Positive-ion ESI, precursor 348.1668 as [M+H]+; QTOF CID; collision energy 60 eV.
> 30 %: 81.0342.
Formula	C16H21N5O4
Fragments	81.0342 C5H5O+
Smiles	O=C(c1cn(C2COCC2O)nn1)N1CCN(Cc2ccco2)CC1
